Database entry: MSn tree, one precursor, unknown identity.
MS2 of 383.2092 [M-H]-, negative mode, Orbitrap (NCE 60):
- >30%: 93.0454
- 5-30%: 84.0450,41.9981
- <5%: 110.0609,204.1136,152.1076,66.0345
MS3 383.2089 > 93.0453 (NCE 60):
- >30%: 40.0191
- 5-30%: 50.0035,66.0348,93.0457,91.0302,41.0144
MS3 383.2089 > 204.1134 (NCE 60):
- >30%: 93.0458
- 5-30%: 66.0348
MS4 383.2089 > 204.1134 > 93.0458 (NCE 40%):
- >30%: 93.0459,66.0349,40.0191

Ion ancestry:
C21H27N4O3- -(C16H22N2O3)-> C5H5N2-
C21H27N4O3- -(C10H13NO2)-> C11H14N3O- -(C6H9NO)-> C5H5N2-
{"formula": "C21H28N4O3", "smiles": "O=C(Nc1ccccn1)C1CCN(C(=O)C2CCN(C(=O)C3CC3)CC2)CC1"}
